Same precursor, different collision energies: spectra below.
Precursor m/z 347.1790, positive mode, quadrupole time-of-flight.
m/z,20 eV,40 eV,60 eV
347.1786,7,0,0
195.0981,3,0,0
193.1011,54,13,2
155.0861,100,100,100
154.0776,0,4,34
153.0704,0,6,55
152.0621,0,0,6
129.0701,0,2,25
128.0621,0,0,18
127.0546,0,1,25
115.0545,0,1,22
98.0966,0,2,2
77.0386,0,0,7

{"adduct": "[M+H]+", "formula": "C19H26N2O2S", "smiles": "CC(c1ccc2ccccc2c1)N1CCCC(CNS(C)(=O)=O)C1"}
